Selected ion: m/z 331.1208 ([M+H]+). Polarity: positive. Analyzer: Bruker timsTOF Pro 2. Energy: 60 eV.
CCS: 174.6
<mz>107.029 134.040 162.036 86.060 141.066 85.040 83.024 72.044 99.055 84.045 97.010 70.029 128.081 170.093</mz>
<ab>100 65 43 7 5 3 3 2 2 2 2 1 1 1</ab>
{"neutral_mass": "330.1128", "formula": "C16H15FN4O3", "fragments": "162.036 C9H5FNO+, 141.066 C6H9N2O2+, 134.040 C8H5FN+, 86.060 C4H8NO+", "smiles": "Cc1nnc(C2CN(C(=O)c3cc4c(F)cccc4[nH]3)CCO2)o1"}
